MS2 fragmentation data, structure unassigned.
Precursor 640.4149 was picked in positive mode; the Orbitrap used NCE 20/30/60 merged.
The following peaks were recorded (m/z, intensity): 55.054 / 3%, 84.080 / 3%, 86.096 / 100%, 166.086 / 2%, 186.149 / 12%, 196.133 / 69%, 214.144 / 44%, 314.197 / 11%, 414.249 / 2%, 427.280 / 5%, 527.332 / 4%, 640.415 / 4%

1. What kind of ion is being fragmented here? [M+H]+
2. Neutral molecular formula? C33H57N3O9
3. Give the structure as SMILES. C(C)(C)C1C(=O)OC(C(C)C)C(=O)N(C)C(C(C)C)C(=O)OC(C(C)C)C(=O)N(C)C(C(C)C)C(=O)OC(C(C)C)C(=O)N1C
4. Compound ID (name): Enniatin B
5. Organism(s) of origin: Fusarium acuminatum, Gibberella tricincta, Gibberella intricans, among others
